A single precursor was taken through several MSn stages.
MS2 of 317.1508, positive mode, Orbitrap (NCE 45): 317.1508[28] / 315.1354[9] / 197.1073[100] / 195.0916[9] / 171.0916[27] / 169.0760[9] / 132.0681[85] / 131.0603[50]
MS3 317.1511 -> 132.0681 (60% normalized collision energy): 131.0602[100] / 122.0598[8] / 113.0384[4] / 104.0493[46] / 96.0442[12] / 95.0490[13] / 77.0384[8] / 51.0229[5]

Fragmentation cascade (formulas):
C18H17N6+ -(C10H9N4)-> C8H8N2+
Anyone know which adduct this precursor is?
[M+H]+
Elemental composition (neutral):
C18H16N6
Propose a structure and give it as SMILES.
N#Cc1ccnc(N2CCC(c3ccc4cccnc4n3)CC2)n1
